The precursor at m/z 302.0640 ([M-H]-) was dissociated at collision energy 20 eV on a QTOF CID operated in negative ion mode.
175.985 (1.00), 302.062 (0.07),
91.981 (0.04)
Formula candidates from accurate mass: C11H17N3O3S2 (+0.5 ppm), C9H17ClF2N3O2P (-0.7 ppm), C9H22NO4PS2 (-5.0 ppm), C11H20ClF2NS2 (+6.3 ppm); 53 CHNOPSFCl formulas within 10 ppm. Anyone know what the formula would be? C11H17N3O3S2. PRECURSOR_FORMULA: C11H16N3O3S2-. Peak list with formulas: 175.985 C5H6NO2S2-, 91.981 CH2NO2S-. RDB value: 5. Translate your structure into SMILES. CNS(=O)(=O)c1csc(C(=O)N2CCCC2CN)c1.
